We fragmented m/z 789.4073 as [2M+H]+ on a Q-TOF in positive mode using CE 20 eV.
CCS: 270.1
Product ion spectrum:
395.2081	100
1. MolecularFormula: C22H26N4O3
2. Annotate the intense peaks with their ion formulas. 395.2081 C22H27N4O3+
